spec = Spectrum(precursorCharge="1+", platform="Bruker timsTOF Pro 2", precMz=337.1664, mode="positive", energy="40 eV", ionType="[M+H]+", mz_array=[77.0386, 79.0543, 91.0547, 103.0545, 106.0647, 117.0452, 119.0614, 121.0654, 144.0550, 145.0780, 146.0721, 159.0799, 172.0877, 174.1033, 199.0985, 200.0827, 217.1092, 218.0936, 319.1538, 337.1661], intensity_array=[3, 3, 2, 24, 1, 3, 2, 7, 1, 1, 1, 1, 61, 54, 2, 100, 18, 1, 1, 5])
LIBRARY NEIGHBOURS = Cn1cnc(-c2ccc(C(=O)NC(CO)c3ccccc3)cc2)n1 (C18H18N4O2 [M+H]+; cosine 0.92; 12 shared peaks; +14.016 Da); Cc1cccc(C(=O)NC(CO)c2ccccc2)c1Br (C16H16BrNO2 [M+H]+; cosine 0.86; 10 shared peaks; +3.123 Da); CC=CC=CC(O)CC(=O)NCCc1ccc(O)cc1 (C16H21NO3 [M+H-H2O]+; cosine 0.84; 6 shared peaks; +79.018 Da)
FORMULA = C19H20N4O2
RDBE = 12
SMILES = CCc1nc(-c2ccc(C(=O)NC(CO)c3ccccc3)cc2)n[nH]1
